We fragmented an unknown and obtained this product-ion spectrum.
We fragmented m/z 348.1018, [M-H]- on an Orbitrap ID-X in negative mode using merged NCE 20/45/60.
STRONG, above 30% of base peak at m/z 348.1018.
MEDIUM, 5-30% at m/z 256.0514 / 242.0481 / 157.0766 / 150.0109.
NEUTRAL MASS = 349.1094
FORMULA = C19H16ClN5
RDBE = 14
NAME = 3-(4-chlorophenyl)-5-methyl-N-(pyridin-3-ylmethyl)pyrazolo[1,5-a]pyrimidin-7-amine
SMILES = c1nn2c(NCc3cccnc3)cc(C)nc2c1-c1ccc(Cl)cc1
